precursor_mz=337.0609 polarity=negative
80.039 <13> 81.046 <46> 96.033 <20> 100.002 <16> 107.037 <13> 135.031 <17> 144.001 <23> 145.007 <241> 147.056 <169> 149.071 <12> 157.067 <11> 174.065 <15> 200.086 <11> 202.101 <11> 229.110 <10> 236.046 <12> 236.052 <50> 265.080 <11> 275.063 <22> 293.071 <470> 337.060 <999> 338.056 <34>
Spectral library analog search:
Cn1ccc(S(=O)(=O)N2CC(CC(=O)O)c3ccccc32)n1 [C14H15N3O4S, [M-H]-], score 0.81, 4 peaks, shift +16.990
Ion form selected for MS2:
[M-H]-
Formula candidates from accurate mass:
C13H14N4O5S (-0.9 ppm), C13H12ClFN6O2 (-3.7 ppm), C19H9F3N2O (+4.4 ppm); 110 CHNOPSFCl formulas within 10 ppm
Composition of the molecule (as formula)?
C13H14N4O5S
Peak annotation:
293.071 C12H13N4O3S-, 147.056 C8H7N2O-, 145.007 C4H5N2O2S-, 81.046 C4H5N2-
Ring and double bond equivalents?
9
Can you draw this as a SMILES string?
Cn1cnc(S(=O)(=O)Nc2ccc(C(=O)NCC(=O)O)cc2)c1
Which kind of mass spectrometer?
Bruker timsTOF Pro 2
CE:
stepped 20/40/60 eV
Collision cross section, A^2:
177.8
